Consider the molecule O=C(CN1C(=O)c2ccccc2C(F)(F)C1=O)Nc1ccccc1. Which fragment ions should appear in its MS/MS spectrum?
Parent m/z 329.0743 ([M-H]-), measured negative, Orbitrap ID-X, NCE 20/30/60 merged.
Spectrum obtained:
41.998; 35% (CNO-)
142.030; 6% (C9H4NO-)
162.036; 8% (C9H5FNO-)
163.020; 5% (C9H4FO2-)
170.024; 2% (C10H4NO2-)
175.051; 3% (C9H7N2O2-)
190.031; 9% (C10H5FNO2-)
196.021; 100% (C9H4F2NO2-)
210.037; 35% (C10H6F2NO2-)
261.067; 8% (C16H9N2O2-)
265.078; 2% (C16H10FN2O-)
289.062; 17% (C17H9N2O3-)
309.068; 10% (C17H10FN2O3-)
329.074; 36% (C17H11F2N2O3-)
